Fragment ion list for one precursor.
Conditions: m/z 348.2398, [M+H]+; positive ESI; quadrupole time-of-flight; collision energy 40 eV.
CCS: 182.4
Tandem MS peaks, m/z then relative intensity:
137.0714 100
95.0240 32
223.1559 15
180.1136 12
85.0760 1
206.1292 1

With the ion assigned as [M+H]+, the free molecule has mass 348.2398 - 1.0073 = 347.2325.
Taking C18H29N5O2 from the 13 candidates at 10 ppm (+1.1 ppm error, RDBE 7).
Fragments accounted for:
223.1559 C11H19N4O+, loss of C7H11NO
180.1136 C9H14N3O+, loss of C9H16N2O
137.0714 C7H9N2O+, loss of C11H21N3O
95.0240 C4H3N2O+, loss of C14H27N3O
Which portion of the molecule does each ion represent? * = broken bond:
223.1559 *N1CCN(C(=O)c2ccn(C(C)C)n2)CC1
137.0714 *C(=O)c1ccn(C(C)C)n1
95.0240 *C(=O)c1ccn(*)n1
Spectrum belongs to N-cyclohexyl-4-[1-(propan-2-yl)-1H-pyrazole-3-carbonyl]piperazine-1-carboxamide (C18H29N5O2); structure given as CC(C)n1ccc(C(=O)N2CCN(C(=O)NC3CCCCC3)CC2)n1.
